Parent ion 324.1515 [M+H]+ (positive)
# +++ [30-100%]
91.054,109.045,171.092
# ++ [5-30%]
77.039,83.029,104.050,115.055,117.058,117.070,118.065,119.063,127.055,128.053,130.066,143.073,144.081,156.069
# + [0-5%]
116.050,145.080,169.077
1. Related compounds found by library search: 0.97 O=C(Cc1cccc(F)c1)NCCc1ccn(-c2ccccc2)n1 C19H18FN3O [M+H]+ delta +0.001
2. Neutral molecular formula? C19H18FN3O
3. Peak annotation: 117.058 C8H7N+, 116.050 C8H6N+, 109.045 C7H6F+, 104.050 C7H6N+, 91.054 C7H7+, 77.039 C6H5+
4. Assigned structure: c1(F)ccccc1CC(=O)NCCc1ccn(-c2ccccc2)n1
5. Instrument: Bruker timsTOF Pro 2
6. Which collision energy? 60 eV
7. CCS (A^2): 173.8
